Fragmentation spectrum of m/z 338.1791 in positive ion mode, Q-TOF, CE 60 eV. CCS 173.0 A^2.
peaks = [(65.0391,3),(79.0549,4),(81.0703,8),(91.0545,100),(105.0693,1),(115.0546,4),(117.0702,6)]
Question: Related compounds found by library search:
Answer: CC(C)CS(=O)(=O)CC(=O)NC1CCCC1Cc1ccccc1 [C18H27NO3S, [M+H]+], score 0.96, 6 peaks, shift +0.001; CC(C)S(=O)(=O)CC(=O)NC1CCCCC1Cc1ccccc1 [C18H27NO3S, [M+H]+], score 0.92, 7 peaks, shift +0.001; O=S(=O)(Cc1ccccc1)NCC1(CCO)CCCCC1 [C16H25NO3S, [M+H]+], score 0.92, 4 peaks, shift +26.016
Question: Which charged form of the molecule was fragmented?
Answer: [M+H]+
Question: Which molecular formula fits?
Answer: C18H27NO3S
Question: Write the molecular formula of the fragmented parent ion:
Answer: C18H28NO3S+
Question: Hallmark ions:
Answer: 91.0545 = benzyl/tropylium
Question: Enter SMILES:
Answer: O=S(=O)(CC1CCOCC1)NC1CCCC1Cc1ccccc1
